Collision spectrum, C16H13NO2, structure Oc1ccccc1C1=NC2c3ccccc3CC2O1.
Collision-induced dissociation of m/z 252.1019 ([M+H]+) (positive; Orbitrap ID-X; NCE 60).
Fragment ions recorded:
65.0387[11]
91.0544[2]
92.0497[5]
93.0338[3]
111.0445[2]
115.0545[89]
117.0577[14]
120.0447[32]
121.0288[74]
130.0406[3]
132.0812[100]
